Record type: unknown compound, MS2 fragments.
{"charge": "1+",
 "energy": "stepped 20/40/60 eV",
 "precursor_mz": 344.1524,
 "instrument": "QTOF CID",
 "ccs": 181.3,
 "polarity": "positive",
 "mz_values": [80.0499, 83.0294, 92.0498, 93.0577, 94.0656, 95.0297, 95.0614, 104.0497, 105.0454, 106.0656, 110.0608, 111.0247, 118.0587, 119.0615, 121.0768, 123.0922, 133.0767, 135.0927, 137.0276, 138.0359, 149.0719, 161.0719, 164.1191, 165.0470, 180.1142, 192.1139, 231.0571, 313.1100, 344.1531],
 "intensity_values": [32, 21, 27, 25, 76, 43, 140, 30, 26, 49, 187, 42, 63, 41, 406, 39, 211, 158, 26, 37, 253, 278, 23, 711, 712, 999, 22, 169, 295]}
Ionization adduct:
[M+H]+
Elemental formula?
C17H18FN5O2
Can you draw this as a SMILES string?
CN1C(=O)CC(CNc2nc3cc(F)ccc3o2)C1c1cnn(C)c1
What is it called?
(4S,5R)-4-{[(5-fluoro-1,3-benzoxazol-2-yl)amino]methyl}-1-methyl-5-(1-methyl-1H-pyrazol-4-yl)pyrrolidin-2-one
